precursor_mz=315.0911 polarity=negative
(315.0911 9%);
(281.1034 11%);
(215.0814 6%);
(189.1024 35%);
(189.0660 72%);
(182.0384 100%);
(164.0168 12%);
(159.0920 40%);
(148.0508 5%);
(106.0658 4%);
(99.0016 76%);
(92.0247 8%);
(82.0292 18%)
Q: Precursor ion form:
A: [M-H]-
Q: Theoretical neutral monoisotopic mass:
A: 316.0994
Q: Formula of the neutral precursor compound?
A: C15H16N4O2S
Q: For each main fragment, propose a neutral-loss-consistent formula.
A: 215.0814 C12H11N2O2-; 189.1024 C11H13N2O-; 189.0660 C10H9N2O2-; 182.0384 C7H8N3OS-; 159.0920 C10H11N2-; 99.0016 C3H3N2S-; 92.0247 C4H2N3-; 82.0292 C4H4NO-
Q: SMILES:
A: C(=O)(Nc1ccccc1C)N1CCN(c2nccs2)C(=O)C1
Q: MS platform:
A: Orbitrap ID-X
Q: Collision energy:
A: NCE 30
